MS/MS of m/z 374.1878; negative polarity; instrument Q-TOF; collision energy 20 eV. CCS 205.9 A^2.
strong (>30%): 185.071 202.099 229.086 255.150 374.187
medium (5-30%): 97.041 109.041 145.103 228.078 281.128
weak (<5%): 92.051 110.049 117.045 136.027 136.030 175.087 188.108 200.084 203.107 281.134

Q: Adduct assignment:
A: [M-H]-
Q: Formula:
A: C23H25N3O2
Q: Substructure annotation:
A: amide, benzene ring, pyrazole
Q: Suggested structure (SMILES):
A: Cc1ccc(C(C(=O)NCc2cc(=O)n(-c3ccccc3)n2C)C2CC2)cc1
